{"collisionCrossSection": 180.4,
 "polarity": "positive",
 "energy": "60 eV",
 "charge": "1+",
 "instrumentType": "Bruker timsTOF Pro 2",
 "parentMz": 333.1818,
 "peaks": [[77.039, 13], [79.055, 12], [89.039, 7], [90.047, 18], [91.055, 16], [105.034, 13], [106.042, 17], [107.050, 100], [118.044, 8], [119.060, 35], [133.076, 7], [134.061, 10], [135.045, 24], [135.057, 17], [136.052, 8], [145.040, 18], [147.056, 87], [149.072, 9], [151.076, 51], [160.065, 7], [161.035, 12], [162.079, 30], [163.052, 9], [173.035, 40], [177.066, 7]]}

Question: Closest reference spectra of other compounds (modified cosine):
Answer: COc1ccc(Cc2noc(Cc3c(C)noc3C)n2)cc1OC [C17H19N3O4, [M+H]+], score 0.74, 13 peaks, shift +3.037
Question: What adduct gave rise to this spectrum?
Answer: [M+H]+
Question: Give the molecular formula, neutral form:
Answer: C18H24N2O4
Question: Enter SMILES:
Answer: COc1ccc(Cc2noc(C3CCOC3C(C)C)n2)cc1OC
